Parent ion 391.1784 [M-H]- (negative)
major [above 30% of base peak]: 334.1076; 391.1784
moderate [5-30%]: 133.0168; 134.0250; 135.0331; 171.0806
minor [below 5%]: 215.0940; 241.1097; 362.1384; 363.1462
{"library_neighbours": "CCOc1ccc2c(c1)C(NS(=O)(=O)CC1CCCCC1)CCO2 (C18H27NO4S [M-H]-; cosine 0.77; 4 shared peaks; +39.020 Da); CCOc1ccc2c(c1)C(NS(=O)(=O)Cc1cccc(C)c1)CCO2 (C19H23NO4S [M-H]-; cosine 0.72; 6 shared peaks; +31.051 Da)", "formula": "C22H24N4O3", "precursor_ion": "C22H23N4O3-", "groups": "amide; benzene ring", "smiles": "CCOc1ccc2c(c1)C(NC(=O)c1ccc(-c3n[nH]c(CC)n3)cc1)CCO2", "instrument": "Bruker timsTOF Pro 2", "collision_energy": "stepped 20/40/60 eV", "ccs": "212.1"}
